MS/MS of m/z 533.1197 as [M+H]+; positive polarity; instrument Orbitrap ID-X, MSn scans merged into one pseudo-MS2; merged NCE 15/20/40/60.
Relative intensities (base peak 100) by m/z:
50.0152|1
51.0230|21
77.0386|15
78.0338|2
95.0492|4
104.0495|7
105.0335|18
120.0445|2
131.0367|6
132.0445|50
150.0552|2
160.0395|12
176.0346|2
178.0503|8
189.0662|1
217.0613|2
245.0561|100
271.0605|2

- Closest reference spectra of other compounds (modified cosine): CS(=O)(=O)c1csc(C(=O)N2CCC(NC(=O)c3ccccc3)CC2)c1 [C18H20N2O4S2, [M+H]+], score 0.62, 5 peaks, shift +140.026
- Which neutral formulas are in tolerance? C17H30Cl2F3N2O7P (+0.8 ppm), C18H22FN6O10P (+1.0 ppm), C27H20N2O10 (+1.2 ppm), C25H22F2N2O7S (+1.6 ppm), C16H22F2N4O14 (+4.4 ppm); 332 CHNOPSFCl formulas within 5 ppm
- MolecularFormula: C27H20N2O10
- Fragment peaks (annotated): 245.0561 C12H9N2O4+, 178.0503 C9H8NO3+, 160.0395 C9H6NO2+, 132.0445 C8H6NO+, 105.0335 C7H5O+, 104.0495 C7H6N+, 77.0386 C6H5+, 51.0230 C4H3+
- Ring/double-bond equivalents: 19
- What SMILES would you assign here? COc1ccc(C(=O)OC2C=COC=C3C=C4C(=O)N(C)C(=O)C(=O)N4C32)cc1Oc1cc(C=O)ccc1O
- Substance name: Dethiosecoemestrin
- Which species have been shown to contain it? Aspergillus striatus, Aspergillus foveolatus
